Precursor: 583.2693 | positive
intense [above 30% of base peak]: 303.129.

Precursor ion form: [2M+Na]+
Q: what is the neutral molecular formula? C12H19F3N2O2
Number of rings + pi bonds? 3
Which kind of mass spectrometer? Bruker timsTOF Pro 2
CE: 60 eV
Collision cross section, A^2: 214.6
